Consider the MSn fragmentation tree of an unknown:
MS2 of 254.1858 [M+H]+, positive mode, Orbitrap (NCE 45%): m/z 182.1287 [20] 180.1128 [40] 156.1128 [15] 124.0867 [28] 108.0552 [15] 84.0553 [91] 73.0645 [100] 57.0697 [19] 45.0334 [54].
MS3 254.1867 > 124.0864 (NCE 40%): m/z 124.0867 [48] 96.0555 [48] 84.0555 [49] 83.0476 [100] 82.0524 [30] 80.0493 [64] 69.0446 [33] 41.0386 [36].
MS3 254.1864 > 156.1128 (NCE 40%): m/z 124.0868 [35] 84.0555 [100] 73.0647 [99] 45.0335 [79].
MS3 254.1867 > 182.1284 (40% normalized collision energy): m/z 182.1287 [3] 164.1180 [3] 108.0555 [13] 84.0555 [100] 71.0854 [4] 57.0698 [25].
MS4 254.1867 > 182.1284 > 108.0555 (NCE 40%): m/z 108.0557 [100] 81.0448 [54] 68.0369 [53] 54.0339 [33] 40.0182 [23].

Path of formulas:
C13H24N3O2+ -(C7H14O2)-> C6H10N3+
C13H24N3O2+ -(C6H10O)-> C7H14N3O+
C13H24N3O2+ -(C4H8O)-> C9H16N3O+ -(C4H10O)-> C5H6N3+
What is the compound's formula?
C13H23N3O2
Report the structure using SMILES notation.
COCC(C)n1ccc(NC(=O)CC(C)(C)C)n1
